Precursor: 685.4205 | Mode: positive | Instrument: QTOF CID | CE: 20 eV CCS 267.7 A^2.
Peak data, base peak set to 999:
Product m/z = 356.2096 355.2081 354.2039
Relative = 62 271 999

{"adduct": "[2M+Na]+", "formula": "C20H29NO3", "precursor_ion": "C40H58N2NaO6+", "fragments": "354.2039 C20H29NNaO3+"}
